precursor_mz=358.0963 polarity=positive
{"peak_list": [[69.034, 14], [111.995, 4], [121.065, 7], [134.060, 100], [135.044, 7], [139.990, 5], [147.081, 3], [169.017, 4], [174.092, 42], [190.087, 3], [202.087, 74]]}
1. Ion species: [M+H]+
2. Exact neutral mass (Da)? 357.0880
3. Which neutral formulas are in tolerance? C9H9F6N9 (+1.4 ppm), C10H14F3N5O6 (-1.7 ppm), C9H18ClFN7O3P (+2.5 ppm), C18H16ClN3O3 (+2.8 ppm), C11H12F5N5O3 (+8.4 ppm); 102 CHNOPSFCl formulas within 10 ppm
4. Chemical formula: C18H16ClN3O3
5. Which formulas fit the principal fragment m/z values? 202.087 C12H12NO2+, 174.092 C11H12NO+, 169.017 C7H6ClN2O+, 139.990 C6H3ClNO+, 134.060 C8H8NO+, 111.995 C5H3ClN+
6. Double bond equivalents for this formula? 12
7. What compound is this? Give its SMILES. COc1ccc(-c2nc(CCNC(=O)c3cc(Cl)ccn3)co2)cc1
8. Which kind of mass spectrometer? Bruker timsTOF Pro 2
9. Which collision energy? 40 eV
10. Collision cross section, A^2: 183.3
